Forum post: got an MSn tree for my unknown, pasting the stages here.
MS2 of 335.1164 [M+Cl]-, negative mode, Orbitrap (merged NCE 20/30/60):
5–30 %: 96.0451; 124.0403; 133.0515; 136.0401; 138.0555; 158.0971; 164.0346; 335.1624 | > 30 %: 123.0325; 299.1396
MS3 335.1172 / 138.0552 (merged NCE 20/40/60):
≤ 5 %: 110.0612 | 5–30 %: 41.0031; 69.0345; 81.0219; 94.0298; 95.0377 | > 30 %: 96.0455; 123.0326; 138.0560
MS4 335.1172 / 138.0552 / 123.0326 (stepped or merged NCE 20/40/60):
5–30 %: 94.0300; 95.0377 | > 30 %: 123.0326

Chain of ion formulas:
C17H20ClN2O3-, minus C10H12ClNO gives C7H8NO2-, minus CH3 gives C6H5NO2-
Q: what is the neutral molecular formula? C17H20N2O3
Report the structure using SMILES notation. Cc1[nH]ccc(=O)c1OCC(=O)Nc1ccc(C(C)C)cc1
